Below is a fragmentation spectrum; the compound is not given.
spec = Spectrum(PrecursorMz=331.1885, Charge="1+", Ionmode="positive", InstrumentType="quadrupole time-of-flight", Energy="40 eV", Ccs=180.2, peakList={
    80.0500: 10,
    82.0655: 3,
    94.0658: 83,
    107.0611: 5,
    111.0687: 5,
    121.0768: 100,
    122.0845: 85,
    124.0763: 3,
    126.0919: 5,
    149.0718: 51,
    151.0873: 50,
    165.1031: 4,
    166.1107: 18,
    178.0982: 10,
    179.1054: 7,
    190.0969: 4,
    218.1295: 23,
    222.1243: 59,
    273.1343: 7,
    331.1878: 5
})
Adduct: [M+H]+
Formula: C16H22N6O2
Smiles: N1(C(=O)c2ccnc(N(C)C)c2)CC(OC)C(c2cn(C)nn2)C1
Name: 4-[(3S,4S)-3-methoxy-4-(1-methyl-1H-1,2,3-triazol-4-yl)pyrrolidine-1-carbonyl]-N,N-dimethylpyridin-2-amine
